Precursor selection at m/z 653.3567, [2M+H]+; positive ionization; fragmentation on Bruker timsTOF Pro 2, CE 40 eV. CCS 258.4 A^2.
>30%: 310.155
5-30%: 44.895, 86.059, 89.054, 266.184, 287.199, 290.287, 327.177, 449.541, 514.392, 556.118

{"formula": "C18H22N4O2", "smiles": "CC1CC(N)CCN1C(=O)c1cccc(-c2noc(C3CC3)n2)c1"}
